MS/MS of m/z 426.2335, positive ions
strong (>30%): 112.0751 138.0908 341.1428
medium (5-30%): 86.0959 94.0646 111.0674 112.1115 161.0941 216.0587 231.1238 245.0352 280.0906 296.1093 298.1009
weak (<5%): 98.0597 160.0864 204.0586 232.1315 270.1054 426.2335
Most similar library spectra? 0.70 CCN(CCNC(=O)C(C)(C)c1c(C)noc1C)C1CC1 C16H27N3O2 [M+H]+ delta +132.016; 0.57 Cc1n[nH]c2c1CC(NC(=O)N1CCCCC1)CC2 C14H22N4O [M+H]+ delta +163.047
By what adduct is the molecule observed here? [M+H]+
Formula: C23H31N5OS
Looking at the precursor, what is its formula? C23H32N5OS+
Top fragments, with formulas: 341.1428 C18H21N4OS+, 298.1009 C16H16N3OS+, 280.0906 C16H14N3S+, 161.0941 C9H11N3+, 138.0908 C8H12NO+, 112.1115 C7H14N+, 112.0751 C6H10NO+, 86.0959 C5H12N+
Structure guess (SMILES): O=C(NCCN1CCCCC1)C1CCN(c2nccnc2Sc2ccccc2)CC1
Can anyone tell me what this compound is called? 1-[3-(PHENYLSULFANYL)PYRAZIN-2-YL]-N-[2-(PIPERIDIN-1-YL)ETHYL]PIPERIDINE-4-CARBOXAMIDE
MS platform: Orbitrap ID-X
Collision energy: NCE 45
